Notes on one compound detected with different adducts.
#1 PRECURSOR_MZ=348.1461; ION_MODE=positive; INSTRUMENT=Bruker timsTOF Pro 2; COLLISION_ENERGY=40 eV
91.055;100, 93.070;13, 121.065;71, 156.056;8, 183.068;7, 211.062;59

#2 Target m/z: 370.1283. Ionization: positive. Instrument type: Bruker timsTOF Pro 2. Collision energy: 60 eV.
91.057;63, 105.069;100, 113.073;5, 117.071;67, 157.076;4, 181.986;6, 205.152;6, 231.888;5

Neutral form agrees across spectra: 347.1388 from 348.1461 as [M+H]+, 347.1391 from 370.1283 as [M+Na]+.
Formula	C19H17N5O2
Fragments	from the [M+Na]+ precursor, 105.069 C8H9+
Smiles	COc1ccccc1CNC(=O)c1ccc(-n2ncc(C#N)c2N)cc1
